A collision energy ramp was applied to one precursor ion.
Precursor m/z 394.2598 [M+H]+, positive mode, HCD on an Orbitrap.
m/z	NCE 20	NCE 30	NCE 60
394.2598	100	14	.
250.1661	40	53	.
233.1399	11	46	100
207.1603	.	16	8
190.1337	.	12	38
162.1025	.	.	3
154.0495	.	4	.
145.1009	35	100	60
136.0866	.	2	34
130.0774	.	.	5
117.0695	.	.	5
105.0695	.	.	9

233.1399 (C12H17N4O+) becomes the base peak at high energy, while 394.2598 (C23H32N5O+) holds that role at low energy.
- Product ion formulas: 250.1661 C12H20N5O+; 233.1399 C12H17N4O+; 207.1603 C11H19N4+; 190.1337 C11H16N3+; 145.1009 C11H13+; 136.0866 C7H10N3+
- Neutral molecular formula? C23H31N5O
- Elucidated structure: Cc1ccc2c(c1)C(NC(=O)NC1CCN(c3cc(C)nc(C)n3)CC1)CCC2
